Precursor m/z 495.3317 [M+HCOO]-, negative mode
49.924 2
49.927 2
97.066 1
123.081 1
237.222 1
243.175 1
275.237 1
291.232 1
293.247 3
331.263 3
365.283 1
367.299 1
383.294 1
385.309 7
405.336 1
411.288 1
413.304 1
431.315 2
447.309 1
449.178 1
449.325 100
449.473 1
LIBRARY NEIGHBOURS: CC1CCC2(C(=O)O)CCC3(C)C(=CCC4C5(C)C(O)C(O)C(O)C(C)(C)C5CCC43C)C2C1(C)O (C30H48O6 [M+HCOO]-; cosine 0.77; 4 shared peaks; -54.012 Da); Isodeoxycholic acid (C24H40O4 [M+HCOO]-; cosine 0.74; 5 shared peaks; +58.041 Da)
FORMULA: C27H46O5
SMILES: CCC1C(O)C2C(CC(O)C3(C)C(C(C)CC(C)C(=O)O)CCC23)C2(C)CCC(O)CC12
INSTRUMENT: Orbitrap ID-X
COLLISION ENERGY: merged NCE 15/20/60
